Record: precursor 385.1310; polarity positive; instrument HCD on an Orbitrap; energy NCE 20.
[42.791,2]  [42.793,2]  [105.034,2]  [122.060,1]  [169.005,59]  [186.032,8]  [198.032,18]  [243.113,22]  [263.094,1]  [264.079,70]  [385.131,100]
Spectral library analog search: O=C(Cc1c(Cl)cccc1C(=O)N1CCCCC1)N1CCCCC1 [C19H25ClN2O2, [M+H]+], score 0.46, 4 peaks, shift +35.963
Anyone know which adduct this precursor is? [M+H]+
What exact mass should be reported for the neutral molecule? 384.1241
Which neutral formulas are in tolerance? C21H21ClN2O3 (-0.9 ppm), C16H21ClF4N2O2 (+2.5 ppm), C22H16N4O3 (+3.9 ppm); 67 CHNOPSFCl formulas within 5 ppm
Determine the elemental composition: C21H21ClN2O3
Main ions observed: 264.079 C14H15ClNO2+, 243.113 C14H15N2O2+, 198.032 C9H9ClNO2+, 186.032 C8H9ClNO2+, 169.005 C8H6ClO2+
Assign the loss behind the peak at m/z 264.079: C7H7NO
Compound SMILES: COc1cc(Cl)ccc1C(=O)N1CC2CC(NC(=O)c3ccccc3)C1C2
